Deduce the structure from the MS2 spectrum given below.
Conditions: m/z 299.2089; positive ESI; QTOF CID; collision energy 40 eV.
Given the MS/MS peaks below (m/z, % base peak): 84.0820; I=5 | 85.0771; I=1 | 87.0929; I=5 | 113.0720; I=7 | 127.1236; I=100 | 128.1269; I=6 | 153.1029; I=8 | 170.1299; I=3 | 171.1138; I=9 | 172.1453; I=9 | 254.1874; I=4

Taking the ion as [M+H]+, the neutral mass is 299.2089 - 1.0073 = 298.2016 Da.
Note: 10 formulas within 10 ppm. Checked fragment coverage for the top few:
C14H26N4O3 +3.8 ppm, 90%
C12H23FN8 -4.5 ppm, 64%
C8H27N8O2P +7.3 ppm, 73%
C9H24F2N8O -8.4 ppm, 70%
C19H26N2O -9.7 ppm, 73%
Only C14H26N4O3 explains m/z 172.1453, assigning it to C8H18N3O+; C19H26N2O does not.
Best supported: C14H26N4O3, mass error +3.8 ppm, RDBE 4.
Taking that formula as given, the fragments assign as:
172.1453 C8H18N3O+, loss of C6H9NO2
171.1138 C8H15N2O2+, loss of C6H12N2O
153.1029 C8H13N2O+, loss of C6H14N2O2
127.1236 C7H15N2+, loss of C7H12N2O3
113.0720 C5H9N2O+, loss of C9H18N2O2
Bond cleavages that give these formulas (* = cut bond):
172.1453 *N1CCN(C(C)(C)C(N)=O)CC1
127.1236 *N1CCN(C(*)(C)C)CC1
Final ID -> O1CCCC1CNC(=O)N1CCN(C(C)(C)C(N)=O)CC1 | C14H26N4O3
